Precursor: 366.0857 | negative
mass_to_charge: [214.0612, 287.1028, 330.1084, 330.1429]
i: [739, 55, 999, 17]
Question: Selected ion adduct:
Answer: [M+Cl]-
Question: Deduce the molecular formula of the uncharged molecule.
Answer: C16H17N3O5
Question: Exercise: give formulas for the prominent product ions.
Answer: 330.1084 C16H16N3O5-, 287.1028 C15H15N2O4-, 214.0612 C11H8N3O2-
Question: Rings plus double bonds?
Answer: 10
Question: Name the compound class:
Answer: Pyrimidine 2-deoxyribonucleosides
Question: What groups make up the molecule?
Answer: amide, alcohol, benzene ring, pyrimidine
Question: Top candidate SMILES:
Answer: O=C(Nc1ccn(C2CC(O)C(CO)O2)c(=O)n1)c1ccccc1
Question: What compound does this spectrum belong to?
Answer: N4-Benzoyl-2'-deoxycytidine
Question: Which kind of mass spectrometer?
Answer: Orbitrap ID-X
Question: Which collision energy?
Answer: NCE 20
